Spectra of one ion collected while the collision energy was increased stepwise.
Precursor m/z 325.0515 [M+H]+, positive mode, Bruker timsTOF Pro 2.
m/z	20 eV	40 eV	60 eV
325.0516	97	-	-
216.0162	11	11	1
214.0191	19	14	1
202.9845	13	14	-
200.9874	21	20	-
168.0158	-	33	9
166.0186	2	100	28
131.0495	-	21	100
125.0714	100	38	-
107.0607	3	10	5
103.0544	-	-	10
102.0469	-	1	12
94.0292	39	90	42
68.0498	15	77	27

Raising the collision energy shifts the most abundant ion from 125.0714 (C6H9N2O+) to 131.0495 (C9H7O+).
fragments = 214.0191 C10H10Cl2N+, 200.9874 C9H7Cl2O+, 131.0495 C9H7O+, 125.0714 C6H9N2O+, 107.0607 C6H7N2+, 94.0292 C5H4NO+, 68.0498 C4H6N+
formula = C15H14Cl2N2O2
smiles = CN(C(=O)c1cc[nH]c1)C1c2cc(Cl)cc(Cl)c2CC1O
